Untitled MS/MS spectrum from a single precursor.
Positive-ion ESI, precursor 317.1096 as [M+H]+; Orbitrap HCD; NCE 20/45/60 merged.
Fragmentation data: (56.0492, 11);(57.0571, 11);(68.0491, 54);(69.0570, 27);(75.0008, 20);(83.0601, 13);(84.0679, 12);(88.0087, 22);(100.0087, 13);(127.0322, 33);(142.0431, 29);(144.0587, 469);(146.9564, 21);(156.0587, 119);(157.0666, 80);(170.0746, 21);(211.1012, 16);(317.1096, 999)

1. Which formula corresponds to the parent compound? C12H20N4O2S2
2. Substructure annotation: aniline nitrogen, sulfonamide, piperazine
3. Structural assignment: C1(S(=O)(=O)N2CCN(c3nnc(C(C)C)s3)CC2)CC1
